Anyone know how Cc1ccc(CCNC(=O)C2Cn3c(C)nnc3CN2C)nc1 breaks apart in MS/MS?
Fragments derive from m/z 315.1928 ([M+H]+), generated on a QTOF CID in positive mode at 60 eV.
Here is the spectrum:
S (> 30 %)	120.082 [C8H10N+]
M (5–30 %)	82.066 [C5H8N+]	83.061 [C4H7N2+]	84.056 [C3H6N3+]	92.050 [C6H6N+]	96.056 [C4H6N3+]	97.064	107.073 [C7H9N+]	110.072 [C5H8N3+]	134.072 [C7H8N3+]	149.083 [C7H9N4+]	151.099 [C7H11N4+]
W (≤ 5 %)	77.039 [C6H5+]	79.055	97.077 [C5H9N2+]	98.071 [C4H8N3+]	106.066 [C7H8N+]	108.081 [C7H10N+]	123.093 [C7H11N2+]	125.085 [C5H9N4+]
